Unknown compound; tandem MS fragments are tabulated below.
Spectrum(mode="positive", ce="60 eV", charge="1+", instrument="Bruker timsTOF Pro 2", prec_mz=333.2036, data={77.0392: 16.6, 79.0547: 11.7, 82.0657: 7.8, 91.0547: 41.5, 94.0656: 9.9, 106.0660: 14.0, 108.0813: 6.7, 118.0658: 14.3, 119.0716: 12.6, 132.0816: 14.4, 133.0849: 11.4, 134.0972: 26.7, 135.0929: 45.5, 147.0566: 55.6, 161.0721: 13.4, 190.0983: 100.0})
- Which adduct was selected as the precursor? [M+H]+
- Assign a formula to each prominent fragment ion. 190.0983 C10H12N3O+; 161.0721 C9H9N2O+; 147.0566 C8H7N2O+; 135.0929 C8H11N2+; 118.0658 C8H8N+; 106.0660 C7H8N+; 79.0547 C6H7+; 77.0392 C6H5+
- Molecular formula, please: C16H24N6O2
- Anyone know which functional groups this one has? amide; tertiary amine; piperidine; pyrazole
- What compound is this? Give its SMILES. CCCCc1nc(CN2CCCC(c3cc(C(N)=O)[nH]n3)C2)no1
